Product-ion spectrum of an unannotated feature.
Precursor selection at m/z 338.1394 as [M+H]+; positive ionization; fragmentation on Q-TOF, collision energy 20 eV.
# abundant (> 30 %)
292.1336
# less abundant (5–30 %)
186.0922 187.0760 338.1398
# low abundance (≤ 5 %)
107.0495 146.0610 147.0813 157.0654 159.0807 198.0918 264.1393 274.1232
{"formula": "C20H19NO4", "smiles": "O=C(O)Cc1cccc(NC(=O)C2CC23CCOc2ccccc23)c1"}
